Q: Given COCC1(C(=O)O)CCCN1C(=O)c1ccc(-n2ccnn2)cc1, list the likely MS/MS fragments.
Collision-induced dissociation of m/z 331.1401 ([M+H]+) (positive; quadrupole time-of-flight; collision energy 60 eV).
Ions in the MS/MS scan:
+++ (over 30%): 89.039 / 104.026 / 116.050 / 144.046
++ (5 to 30%): 75.024 / 76.031 / 145.064
+ (up to 5%): 74.016 / 82.066 / 114.092 / 130.066 / 159.080 / 231.090
CCS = 178.1
